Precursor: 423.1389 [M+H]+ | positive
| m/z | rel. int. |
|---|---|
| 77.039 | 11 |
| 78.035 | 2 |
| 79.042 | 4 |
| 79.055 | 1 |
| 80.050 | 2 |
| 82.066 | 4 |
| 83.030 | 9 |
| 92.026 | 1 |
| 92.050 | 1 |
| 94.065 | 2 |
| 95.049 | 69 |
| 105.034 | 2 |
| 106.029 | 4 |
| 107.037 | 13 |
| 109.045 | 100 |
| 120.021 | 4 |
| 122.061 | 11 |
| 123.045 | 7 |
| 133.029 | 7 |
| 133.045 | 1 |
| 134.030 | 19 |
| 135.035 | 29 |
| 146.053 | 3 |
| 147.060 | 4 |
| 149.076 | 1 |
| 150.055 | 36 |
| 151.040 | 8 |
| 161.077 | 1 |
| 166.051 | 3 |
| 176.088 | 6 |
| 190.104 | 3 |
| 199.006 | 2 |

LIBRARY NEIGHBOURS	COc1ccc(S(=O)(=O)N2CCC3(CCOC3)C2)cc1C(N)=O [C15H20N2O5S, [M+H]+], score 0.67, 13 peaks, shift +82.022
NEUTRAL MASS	422.1312
CANDIDATE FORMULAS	C20H23FN2O5S (+1.1 ppm), C31H18O2 (+2.2 ppm), C23H22N2O4S (+3.8 ppm), C27H14N6 (+8.6 ppm); 220 CHNOPSFCl formulas within 10 ppm
FORMULA	C20H23FN2O5S
DIAGNOSTIC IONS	109.045 = fluorobenzyl
GROUPS	amide, alcohol, methoxy, sulfonamide, benzene ring, pyrrolidine, aryl fluoride
SMILES	COc1ccc(S(=O)(=O)N2CCC(CO)(Cc3ccc(F)cc3)C2)cc1C(N)=O
INSTRUMENT	Bruker timsTOF Pro 2
COLLISION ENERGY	60 eV
CCS	193.4
